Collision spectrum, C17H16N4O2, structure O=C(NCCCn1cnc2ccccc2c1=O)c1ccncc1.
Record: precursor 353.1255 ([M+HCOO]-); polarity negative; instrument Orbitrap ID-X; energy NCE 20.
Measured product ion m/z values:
strong (>30%): 145.040 [C8H5N2O-] 307.120 [C17H15N4O2-]
medium (5-30%): 44.998
